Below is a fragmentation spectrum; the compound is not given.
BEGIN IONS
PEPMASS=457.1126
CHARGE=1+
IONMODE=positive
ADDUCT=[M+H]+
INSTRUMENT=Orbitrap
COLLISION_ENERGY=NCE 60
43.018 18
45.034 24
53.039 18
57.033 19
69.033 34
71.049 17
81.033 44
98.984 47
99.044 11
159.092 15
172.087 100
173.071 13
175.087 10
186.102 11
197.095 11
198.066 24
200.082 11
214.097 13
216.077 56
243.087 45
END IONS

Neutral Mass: 456.1046
Precursor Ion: C17H22N4O9P+
Fragments: 243.087 C12H11N4O2+; 98.984 H4O4P+; 81.033 C5H5O+; 71.049 C4H7O+; 69.033 C4H5O+; 57.033 C3H5O+; 45.034 C2H5O+; 43.018 C2H3O+
Formula: C17H21N4O9P
Rdbe: 10
Class: Nucleosides, nucleotides, and analogues > Flavin nucleotides
Np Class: Alkaloids; Pseudoalkaloids; pteridine alkaloids
Groups: alcohol; phosphate; benzene ring; pyrimidine
Name: flavin mononucleotide
Smiles: Cc1cc2nc3c(=O)[nH]c(=O)nc-3n(CC(O)C(O)C(O)COP(=O)(O)O)c2cc1C
